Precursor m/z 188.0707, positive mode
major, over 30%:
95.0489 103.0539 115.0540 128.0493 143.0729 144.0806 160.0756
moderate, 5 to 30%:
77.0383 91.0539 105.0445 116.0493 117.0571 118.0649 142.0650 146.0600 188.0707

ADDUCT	[M+H]+
NEUTRAL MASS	187.0633
FORMULA	C11H9NO2
CLASS	Organoheterocyclic compounds > Quinolines and derivatives
SMILES	c1ccc2c(C(=O)O)cc(C)nc2c1
NAME	2-methylquinoline-4-carboxylic acid
INSTRUMENT	Orbitrap ID-X
COLLISION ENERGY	60% (normalized)
